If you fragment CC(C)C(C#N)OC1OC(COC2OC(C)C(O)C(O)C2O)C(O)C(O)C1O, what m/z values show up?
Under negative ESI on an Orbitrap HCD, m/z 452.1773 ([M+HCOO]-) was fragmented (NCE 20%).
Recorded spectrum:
307.1018 ... 999 | 406.1697 ... 702 | 163.0612 ... 365 C6H11O5- | 125.0245 ... 143 C6H5O3- | 103.0401 ... 134 C4H7O3- | 101.0245 ... 116 C4H5O3- | 89.0244 ... 108 C3H5O3- | 59.0138 ... 104 C2H3O2- | 44.9980 ... 78 CHO2- | 119.0350 ... 62 C4H7O4- | 145.0506 ... 43 C6H9O4- | 71.0138 ... 41 C3H3O2-
